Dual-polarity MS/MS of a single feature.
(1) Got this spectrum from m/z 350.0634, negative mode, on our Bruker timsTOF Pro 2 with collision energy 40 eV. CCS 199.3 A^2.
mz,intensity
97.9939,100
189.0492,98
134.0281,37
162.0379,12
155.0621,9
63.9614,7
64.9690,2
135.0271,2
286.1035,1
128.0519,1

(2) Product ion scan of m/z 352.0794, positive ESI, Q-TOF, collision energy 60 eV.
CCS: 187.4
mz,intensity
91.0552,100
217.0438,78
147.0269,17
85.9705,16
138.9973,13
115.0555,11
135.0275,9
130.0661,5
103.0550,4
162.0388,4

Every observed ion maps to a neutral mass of 351.0707 from 350.0634 as [M-H]-, 351.0721 from 352.0794 as [M+H]+.
Candidate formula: C15H17N3O3S2
What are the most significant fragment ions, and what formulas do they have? from the [M-H]- precursor, 189.0492 C10H9N2S-; 134.0281 C4H8NO2S-; 63.9614 O2S-
Structure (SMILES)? O=C(Nc1ncc(Cc2ccccc2)s1)N1CCS(=O)(=O)CC1
